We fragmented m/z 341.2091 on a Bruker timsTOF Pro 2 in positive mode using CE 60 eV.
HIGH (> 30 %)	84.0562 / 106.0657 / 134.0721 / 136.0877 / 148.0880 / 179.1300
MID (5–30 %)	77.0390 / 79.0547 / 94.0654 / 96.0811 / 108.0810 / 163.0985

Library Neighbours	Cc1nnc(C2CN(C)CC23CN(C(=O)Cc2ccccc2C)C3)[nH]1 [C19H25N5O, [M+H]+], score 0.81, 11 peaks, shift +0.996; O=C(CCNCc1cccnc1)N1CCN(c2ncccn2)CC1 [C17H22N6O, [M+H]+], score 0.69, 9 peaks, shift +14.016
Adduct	[M+H]+
Candidate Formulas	C18H24N6O (+2.0 ppm), C12H29ClN6O3 (+8.4 ppm), C17H31F3OS (-8.7 ppm), C11H29N6O4P (+8.9 ppm); 34 CHNOPSFCl formulas within 10 ppm
Formula	C18H24N6O
Smiles	Cc1nnc(C2CN(C)CC23CN(C(=O)c2[nH]ccc2C2CC2)C3)[nH]1
Name	2-(3-cyclopropyl-1H-pyrrole-2-carbonyl)-6-methyl-8-(5-methyl-4H-1,2,4-triazol-3-yl)-2,6-diazaspiro[3.4]octane
